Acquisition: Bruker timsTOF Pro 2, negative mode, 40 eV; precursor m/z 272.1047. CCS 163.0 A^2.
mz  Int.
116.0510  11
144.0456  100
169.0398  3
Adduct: [M-H]-
Formula: C14H15N3O3
Precursor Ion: C14H14N3O3-
Fragments: 144.0456 C9H6NO-, 116.0510 C8H6N-
Rdbe: 9
Name: 4-[(2-oxo-1,2-dihydroquinolin-3-yl)formamido]butanamide
Smiles: NC(=O)CCCNC(=O)c1cc2ccccc2[nH]c1=O
